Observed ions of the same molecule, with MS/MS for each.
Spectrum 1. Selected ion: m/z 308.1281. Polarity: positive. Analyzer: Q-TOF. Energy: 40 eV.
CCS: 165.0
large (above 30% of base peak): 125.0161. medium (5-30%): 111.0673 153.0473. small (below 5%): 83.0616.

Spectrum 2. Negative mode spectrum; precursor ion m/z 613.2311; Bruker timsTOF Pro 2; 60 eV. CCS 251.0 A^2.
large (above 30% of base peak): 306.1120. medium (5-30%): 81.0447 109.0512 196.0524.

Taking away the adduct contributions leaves 307.1208 from 308.1281 as [M+H]+; 307.1192 from 613.2311 as [2M-H]-.
Question: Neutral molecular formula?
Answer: C14H18ClN5O
Question: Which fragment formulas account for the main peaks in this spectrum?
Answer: from the [2M-H]- precursor, 306.1120 C14H17ClN5O-, 109.0512 C4H5N4-
Question: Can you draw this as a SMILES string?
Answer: CC(Cc1ccccc1Cl)C(=O)NC(C)(C)c1nn[nH]n1
